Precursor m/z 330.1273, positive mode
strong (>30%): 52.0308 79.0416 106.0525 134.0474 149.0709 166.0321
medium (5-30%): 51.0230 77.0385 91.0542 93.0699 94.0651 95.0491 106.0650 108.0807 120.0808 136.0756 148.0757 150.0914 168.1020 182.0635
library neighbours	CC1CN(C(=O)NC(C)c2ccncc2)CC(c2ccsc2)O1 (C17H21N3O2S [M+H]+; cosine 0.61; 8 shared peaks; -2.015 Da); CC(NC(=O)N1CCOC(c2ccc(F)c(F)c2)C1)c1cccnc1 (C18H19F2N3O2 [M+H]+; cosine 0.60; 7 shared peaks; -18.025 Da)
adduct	[M+H]+
formula	C17H19N3O2S
precursor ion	C17H20N3O2S+
fragments	166.0321 C8H8NOS+, 149.0709 C8H9N2O+, 136.0756 C8H10NO+, 134.0474 C7H6N2O+, 106.0525 C6H6N2+
class	Organoheterocyclic compounds > Benzimidazoles
smiles	COc1ccc2nc(SCc3ncc(C)c(OC)c3C)[nH]c2c1
name	Ufiprazole
instrument	Orbitrap ID-X, MSn scans merged into one pseudo-MS2
collision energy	merged NCE 20/30/40/60
